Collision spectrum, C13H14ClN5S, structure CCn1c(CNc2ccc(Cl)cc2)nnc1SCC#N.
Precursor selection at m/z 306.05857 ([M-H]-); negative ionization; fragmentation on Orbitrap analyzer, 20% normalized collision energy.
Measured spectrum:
71.99075  1.00; 278.02722  0.72; 306.05908  0.18; 69.04525  0.17; 140.02826  0.09; 238.00832  0.05; 69.97504  0.05; 279.04748  0.04; 96.98591  0.04; 207.04373  0.03; 245.06018  0.03; 235.07492  0.03; 266.03983  0.02; 265.03186  0.02
